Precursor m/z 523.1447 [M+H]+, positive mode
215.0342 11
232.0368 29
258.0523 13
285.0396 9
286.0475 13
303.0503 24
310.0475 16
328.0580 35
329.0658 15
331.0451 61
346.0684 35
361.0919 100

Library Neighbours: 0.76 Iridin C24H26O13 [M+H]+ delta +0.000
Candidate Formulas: C24H26O13 (+0.2 ppm), C30H28Cl2O4 (+1.8 ppm), C18H23Cl2F3N10O (-2.1 ppm), C27H30ClF2O2PS (+2.6 ppm), C18H27F4N2O9P (-3.1 ppm); 288 CHNOPSFCl formulas within 5 ppm
Formula: C24H26O13
Class: Isoflavonoid O-glycosides
Smiles: COc1cc(OC)c(-c2coc3cc(OC4OC(CO)C(O)C(O)C4O)c(OC)c(O)c3c2=O)cc1O
Instrument: Orbitrap ID-X, MSn scans merged into one pseudo-MS2
Collision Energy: NCE 20/40/45/60 merged
